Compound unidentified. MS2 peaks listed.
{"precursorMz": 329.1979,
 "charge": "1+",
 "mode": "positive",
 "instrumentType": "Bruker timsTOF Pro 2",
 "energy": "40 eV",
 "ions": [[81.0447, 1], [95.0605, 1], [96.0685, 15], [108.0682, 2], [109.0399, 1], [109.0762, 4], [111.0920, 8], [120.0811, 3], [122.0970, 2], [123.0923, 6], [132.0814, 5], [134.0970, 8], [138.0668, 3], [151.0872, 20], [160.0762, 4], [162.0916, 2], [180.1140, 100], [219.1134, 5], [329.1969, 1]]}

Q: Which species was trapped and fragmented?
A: [M+H]+
Q: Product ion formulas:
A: 180.1140 C9H14N3O+; 151.0872 C8H11N2O+; 134.0970 C9H12N+; 111.0920 C6H11N2+; 96.0685 C5H8N2+
Q: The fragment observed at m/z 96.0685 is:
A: C5H8N2+
Q: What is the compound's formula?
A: C18H24N4O2
Q: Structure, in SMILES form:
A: Cc1cccc(C)c1NC(=O)CNC(=O)Cn1ccnc1C(C)C
